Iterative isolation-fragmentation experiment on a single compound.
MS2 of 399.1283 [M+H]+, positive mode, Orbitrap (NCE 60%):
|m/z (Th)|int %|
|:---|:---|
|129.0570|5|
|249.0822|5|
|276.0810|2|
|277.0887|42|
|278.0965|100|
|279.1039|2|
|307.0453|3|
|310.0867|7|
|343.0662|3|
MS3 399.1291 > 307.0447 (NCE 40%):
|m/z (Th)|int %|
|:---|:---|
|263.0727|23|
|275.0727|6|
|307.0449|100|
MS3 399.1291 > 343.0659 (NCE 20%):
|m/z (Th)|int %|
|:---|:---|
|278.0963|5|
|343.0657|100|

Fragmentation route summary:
C20H20FN4O2S+ -(C4H12O2)-> C16H8FN4S+
C20H20FN4O2S+ -(C4H8)-> C16H12FN4O2S+
1. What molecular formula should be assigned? C20H19FN4O2S
2. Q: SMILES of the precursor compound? CC(C)(C)S(=O)(=O)c1ccc2nccc(Nc3n[nH]c4ccc(F)cc34)c2c1
